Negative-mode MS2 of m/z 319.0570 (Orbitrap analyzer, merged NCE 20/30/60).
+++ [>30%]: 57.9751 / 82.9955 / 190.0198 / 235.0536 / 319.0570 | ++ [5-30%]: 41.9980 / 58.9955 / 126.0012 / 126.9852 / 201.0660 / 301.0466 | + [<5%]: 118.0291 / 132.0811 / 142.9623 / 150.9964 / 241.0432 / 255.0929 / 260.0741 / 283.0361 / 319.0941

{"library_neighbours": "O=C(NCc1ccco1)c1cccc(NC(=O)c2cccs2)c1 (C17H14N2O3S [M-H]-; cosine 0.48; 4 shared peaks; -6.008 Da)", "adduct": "[M-H]-", "candidate_formulas": "C10H16F4N2OS2 (+0.8 ppm), C15H16N2O2S2 (-3.3 ppm), C13H10F2N6S (-4.0 ppm), C13H15F3N2S2 (+4.4 ppm); 42 CHNOPSFCl formulas within 5 ppm", "formula": "C15H16N2O2S2", "neutral_losses": "H2O (water) to 301.0466", "diagnostic_ions": "41.9980 = cyanate", "smiles": "O=C(NC(=S)N(CCO)Cc1ccccc1)c1cccs1", "name": "N-[benzyl(2-hydroxyethyl)carbamothioyl]thiophene-2-carboxamide"}
